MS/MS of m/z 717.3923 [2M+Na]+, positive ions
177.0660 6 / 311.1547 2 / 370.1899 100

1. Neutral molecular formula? C19H26FN3O2
2. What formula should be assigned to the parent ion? C38H52F2N6NaO4+
3. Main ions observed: 370.1899 C19H26FN3NaO2+, 177.0660 C9H9N2O2+
4. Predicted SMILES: Cc1cc(F)ccc1C1CCN(C(=O)NCC2(C)CCC(=O)N2)CC1
5. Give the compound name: 4-(4-fluoro-2-methylphenyl)-N-[(2-methyl-5-oxopyrrolidin-2-yl)methyl]piperidine-1-carboxamide
6. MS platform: Bruker timsTOF Pro 2
7. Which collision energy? 60 eV
8. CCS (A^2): 262.1
